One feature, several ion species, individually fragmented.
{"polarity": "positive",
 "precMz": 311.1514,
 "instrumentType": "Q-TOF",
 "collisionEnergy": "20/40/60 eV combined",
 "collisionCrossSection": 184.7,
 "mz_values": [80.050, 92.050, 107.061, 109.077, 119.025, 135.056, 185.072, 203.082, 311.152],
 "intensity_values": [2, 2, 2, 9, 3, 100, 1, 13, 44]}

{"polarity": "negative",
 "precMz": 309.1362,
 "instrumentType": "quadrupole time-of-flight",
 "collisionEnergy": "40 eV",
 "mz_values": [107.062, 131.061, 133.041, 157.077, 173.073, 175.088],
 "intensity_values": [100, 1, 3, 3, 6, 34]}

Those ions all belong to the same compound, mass 310.1441 from 311.1514 as [M+H]+; 310.1435 from 309.1362 as [M-H]-.
{"formula": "C17H18N4O2", "fragments": "from the [M+H]+ precursor, 203.082 C11H11N2O2+, 135.056 C7H7N2O+, 109.077 C6H9N2+", "smiles": "Cc1ccc(NC(=O)C2(C(=O)Nc3ccc(C)nc3)CC2)cn1", "name": "N'1,N1-bis(6-methylpyridin-3-yl)cyclopropane-1,1-dicarboxamide"}
